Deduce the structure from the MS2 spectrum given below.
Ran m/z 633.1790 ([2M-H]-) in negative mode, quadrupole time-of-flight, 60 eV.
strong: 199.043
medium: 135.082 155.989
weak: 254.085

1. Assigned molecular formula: C13H19NO6S
2. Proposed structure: CC(C)Oc1ccc(S(=O)(=O)NC(C(=O)O)C(C)O)cc1
